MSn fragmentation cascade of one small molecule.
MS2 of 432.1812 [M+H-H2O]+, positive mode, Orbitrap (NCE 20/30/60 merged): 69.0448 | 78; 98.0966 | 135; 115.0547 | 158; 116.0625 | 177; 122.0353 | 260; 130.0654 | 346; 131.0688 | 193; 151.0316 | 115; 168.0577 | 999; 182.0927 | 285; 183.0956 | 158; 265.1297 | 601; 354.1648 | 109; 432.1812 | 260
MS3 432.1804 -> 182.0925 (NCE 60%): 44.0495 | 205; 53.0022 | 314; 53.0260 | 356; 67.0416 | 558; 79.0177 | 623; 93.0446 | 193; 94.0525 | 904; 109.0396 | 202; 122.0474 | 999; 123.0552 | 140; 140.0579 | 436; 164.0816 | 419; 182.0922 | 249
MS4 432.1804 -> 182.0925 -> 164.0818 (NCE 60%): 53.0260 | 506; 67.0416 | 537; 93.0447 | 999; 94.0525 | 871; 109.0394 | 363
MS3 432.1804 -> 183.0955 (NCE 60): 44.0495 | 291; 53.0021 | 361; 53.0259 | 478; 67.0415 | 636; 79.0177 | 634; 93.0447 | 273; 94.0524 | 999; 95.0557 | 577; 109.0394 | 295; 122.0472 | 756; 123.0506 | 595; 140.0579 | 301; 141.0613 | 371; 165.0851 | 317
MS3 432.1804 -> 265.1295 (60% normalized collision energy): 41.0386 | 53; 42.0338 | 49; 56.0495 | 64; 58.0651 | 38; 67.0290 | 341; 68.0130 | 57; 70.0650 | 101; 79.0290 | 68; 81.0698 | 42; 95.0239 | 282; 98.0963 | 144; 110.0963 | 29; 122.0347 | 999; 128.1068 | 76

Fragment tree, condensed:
C21H27ClN5O3+ -(C13H15ClN2O)-> C8H12N3O2+ -(H2O)-> C8H10N3O+
C21H27ClN5O3+ -(C9H10ClN)-> C12H17N4O3+
What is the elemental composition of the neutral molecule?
C21H28ClN5O4
SMILES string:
CC1CN(C(=O)Cn2cc(NC(=O)NCC(C)(O)c3cccc(Cl)c3)cn2)CC(C)O1
